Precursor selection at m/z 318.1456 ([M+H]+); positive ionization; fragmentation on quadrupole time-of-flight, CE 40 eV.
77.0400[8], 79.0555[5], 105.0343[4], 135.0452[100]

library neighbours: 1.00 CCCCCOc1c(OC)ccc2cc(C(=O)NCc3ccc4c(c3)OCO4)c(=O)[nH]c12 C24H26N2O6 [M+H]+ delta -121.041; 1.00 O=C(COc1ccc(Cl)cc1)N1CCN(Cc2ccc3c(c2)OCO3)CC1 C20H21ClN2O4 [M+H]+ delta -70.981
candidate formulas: C13H20FN3O5 (-1.2 ppm), C16H19N3O4 (+2.4 ppm), C10H20N7O3P (+5.7 ppm), C9H24FN5O2S2 (+8.8 ppm); 41 CHNOPSFCl formulas within 10 ppm
formula: C16H19N3O4
precursor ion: C16H20N3O4+
smiles: Cc1nnc(C2CN(Cc3cccc4c3OCO4)CC(C)O2)o1
